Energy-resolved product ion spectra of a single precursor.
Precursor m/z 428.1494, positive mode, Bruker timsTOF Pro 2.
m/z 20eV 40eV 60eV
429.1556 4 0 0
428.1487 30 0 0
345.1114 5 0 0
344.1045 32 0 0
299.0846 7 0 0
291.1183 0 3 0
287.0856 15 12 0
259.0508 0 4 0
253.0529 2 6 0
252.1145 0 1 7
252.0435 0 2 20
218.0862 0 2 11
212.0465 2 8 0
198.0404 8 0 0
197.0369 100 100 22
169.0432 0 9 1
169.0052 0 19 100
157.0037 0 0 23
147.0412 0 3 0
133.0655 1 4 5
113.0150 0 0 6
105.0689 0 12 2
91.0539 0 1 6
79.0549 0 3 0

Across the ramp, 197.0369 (C10H10ClO2+) is the base peak at the low end and 169.0052 (C8H6ClO2+) at the high end.
1. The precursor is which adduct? [M+H]+
2. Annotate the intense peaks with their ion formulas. 344.1045 C19H19ClNO3+, 197.0369 C10H10ClO2+, 169.0052 C8H6ClO2+, 105.0689 C8H9+
3. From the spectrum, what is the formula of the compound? C21H22ClN5O3
4. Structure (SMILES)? Cc1nnnn1C(Cc1ccccc1)C(=O)NCc1cc(Cl)c2c(c1)OCCCO2
